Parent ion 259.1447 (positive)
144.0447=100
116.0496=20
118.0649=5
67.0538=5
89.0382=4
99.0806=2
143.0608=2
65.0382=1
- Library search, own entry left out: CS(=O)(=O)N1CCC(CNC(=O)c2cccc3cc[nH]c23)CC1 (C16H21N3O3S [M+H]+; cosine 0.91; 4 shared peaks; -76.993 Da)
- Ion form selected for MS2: [M+H]+
- Deduce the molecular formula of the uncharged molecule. C15H18N2O2
- What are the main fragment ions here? 144.0447 C9H6NO+; 118.0649 C8H8N+; 116.0496 C8H6N+; 67.0538 C5H7+
- Enter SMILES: c1[nH]c2ccccc2c1C(=O)NC(COC)C1CC1
- MS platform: Bruker timsTOF Pro 2
- CE: 40 eV
- CCS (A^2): 158.8
